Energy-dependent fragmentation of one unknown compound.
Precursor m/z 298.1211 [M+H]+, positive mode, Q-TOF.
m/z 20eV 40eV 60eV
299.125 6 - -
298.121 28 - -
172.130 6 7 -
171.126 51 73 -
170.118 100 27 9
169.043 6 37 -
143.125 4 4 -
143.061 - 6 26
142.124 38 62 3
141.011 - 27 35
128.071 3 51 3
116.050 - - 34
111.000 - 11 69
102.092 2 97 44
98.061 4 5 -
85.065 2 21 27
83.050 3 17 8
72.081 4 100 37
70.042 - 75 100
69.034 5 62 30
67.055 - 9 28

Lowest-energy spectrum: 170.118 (C9H16NO2+) on top. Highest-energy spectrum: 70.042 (C4H6O+) on top.
{"fragments": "171.126 C9H17NO2+, 170.118 C9H16NO2+, 169.043 C9H10ClO+, 142.124 C8H16NO+, 128.071 C6H10NO2+, 116.050 C8H6N+, 111.000 C6H4Cl+, 102.092 C5H12NO+", "formula": "C15H20ClNO3", "smiles": "C(=O)(NCC1CCOC1)C(C)(C)Oc1cccc(Cl)c1"}
